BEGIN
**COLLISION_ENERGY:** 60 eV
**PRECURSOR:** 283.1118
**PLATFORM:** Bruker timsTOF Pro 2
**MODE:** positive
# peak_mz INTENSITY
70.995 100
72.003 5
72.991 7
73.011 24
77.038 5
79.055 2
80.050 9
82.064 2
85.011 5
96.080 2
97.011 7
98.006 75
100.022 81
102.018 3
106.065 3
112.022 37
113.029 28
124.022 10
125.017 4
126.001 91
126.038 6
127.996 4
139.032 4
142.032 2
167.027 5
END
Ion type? [M+H]+
Formula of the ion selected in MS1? C13H19N2O3S+
What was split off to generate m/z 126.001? C8H15NO2
Best-fit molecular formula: C13H18N2O3S
Deduced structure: c1(C(=O)N(C2CCC2)C(C)C(=O)OC)scnc1C
Compound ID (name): methyl 2-[N-cyclobutyl-1-(4-methyl-1,3-thiazol-5-yl)formamido]propanoate
